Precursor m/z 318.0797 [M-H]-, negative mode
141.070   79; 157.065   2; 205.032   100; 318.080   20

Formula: C16H17NO4S
Fragments: 205.032 C11H9O2S-, 141.070 C11H9-
Rdbe: 9
Smiles: C1CCC(C(=O)O)N1S(=O)(=O)c1ccc(C)c2ccccc12
Instrument: Orbitrap ID-X
Collision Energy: stepped or merged NCE 20/30/60
